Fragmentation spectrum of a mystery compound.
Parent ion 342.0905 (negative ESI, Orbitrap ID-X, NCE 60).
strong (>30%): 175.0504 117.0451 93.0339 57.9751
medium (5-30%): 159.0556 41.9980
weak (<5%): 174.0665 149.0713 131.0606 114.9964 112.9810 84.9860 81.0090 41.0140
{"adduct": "[M-H]-", "formula": "C17H17N3O3S", "smiles": "c1(C(=O)NNC(=S)NC(=O)COc2ccccc2)ccc(C)cc1"}
